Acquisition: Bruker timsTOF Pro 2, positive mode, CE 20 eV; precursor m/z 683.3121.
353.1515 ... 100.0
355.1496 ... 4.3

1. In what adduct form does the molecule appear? [2M+Na]+
2. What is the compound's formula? C15H26N2O4S
3. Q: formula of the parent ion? C30H52N4NaO8S2+
